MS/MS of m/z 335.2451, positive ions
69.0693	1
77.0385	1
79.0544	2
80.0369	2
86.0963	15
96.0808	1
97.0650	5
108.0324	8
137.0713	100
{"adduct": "[M+H]+", "neutral_mass": "334.2369", "candidate_formulas": "C15H31FN4O3 (-0.6 ppm), C18H30N4O2 (+2.8 ppm), C11H27FN10O (+7.4 ppm); 12 CHNOPSFCl formulas within 10 ppm", "formula": "C18H30N4O2", "fragments": "137.0713 C7H9N2O+; 108.0324 C5H4N2O+; 97.0650 C6H9O+; 86.0963 C5H12N+", "name": "N-{[4-(piperidin-1-yl)oxan-4-yl]methyl}-3-propyl-1H-pyrazole-5-carboxamide", "smiles": "CCCc1cc(C(=O)NCC2(N3CCCCC3)CCOCC2)[nH]n1", "instrument": "Bruker timsTOF Pro 2", "collision_energy": "60 eV", "ccs": "185.6"}
